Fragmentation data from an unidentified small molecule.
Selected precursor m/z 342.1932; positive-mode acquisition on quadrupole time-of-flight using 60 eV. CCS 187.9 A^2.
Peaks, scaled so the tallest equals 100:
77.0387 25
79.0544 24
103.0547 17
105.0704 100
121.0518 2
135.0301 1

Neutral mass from [M+H]+: 342.1932 - 1.0073 = 341.1859 Da.
32 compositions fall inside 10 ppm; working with C18H23N5O2 (+2.2 ppm; RDBE 10).
Fragment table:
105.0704 C8H9+, loss of C10H15N5O2
103.0547 C8H7+, loss of C10H17N5O2
79.0544 C6H7+, loss of C12H17N5O2
77.0387 C6H5+, loss of C12H19N5O2; phenyl
Verdict: 3-[4-cyano-1-(propan-2-yl)-1H-pyrazol-3-yl]-1-(2-hydroxyethyl)-1-[(4-methylphenyl)methyl]urea, formula C18H23N5O2, SMILES Cc1ccc(CN(CCO)C(=O)Nc2nn(C(C)C)cc2C#N)cc1.
